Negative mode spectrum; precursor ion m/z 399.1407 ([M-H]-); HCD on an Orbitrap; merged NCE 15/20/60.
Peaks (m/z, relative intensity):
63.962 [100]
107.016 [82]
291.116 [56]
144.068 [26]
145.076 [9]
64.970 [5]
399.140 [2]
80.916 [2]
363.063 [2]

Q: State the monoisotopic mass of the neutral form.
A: 400.1490
Q: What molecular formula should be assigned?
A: C18H28N2O4S2
Q: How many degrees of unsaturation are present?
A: 6
Q: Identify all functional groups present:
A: aniline nitrogen, sulfonamide, benzene ring
Q: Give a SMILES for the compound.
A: O=S(=O)(CCC)N1CCCc2cc(NS(=O)(=O)C3CCCCC3)ccc21
